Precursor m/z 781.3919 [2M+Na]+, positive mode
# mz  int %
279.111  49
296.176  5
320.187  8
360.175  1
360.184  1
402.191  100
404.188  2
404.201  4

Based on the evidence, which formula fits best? C21H25N5O2. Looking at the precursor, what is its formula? C42H50N10NaO4+. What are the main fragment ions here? 402.191 C21H25N5NaO2+, 320.187 C19H22N5+, 296.176 C18H22N3O+. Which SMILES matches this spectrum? C1CCc2c(C(=O)N(C)CCc3noc(C)n3)nn(-c3ccc(C)cc3C)c21. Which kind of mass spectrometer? Bruker timsTOF Pro 2. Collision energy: 60 eV. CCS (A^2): 276.6.
